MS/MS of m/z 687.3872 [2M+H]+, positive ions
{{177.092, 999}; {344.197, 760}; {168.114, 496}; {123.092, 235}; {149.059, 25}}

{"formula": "C19H25N3O3", "fragments": "344.197 C19H26N3O3+; 177.092 C11H13O2+; 168.114 C8H14N3O+", "smiles": "Cc1n[nH]c(C)c1C(C)C(=O)NC(C)(C)c1ccc2c(c1)OCCO2", "instrument": "Bruker timsTOF Pro 2", "collision_energy": "60 eV", "ccs": "257.2"}
